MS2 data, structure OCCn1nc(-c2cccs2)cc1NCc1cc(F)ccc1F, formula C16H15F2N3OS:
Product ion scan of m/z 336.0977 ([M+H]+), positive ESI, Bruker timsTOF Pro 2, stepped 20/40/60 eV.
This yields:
strong (>30%): 336.098 127.036 165.036
medium (5-30%): 178.044 136.022
weak (<5%): 292.071 209.062 190.043 167.033 151.033 191.051 149.019
Ion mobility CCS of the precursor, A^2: 177.8
